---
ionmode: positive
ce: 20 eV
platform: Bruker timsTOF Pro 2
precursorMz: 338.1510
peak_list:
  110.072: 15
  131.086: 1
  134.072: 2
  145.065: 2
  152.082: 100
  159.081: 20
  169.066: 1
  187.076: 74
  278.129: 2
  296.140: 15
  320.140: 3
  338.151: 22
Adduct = [M+H]+
Formula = C19H19N3O3
Neutral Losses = C2H2O (ketene) to 296.140
Smiles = CC(=O)Nc1cccnc1NC(=O)C1CC12CCOc1ccccc12
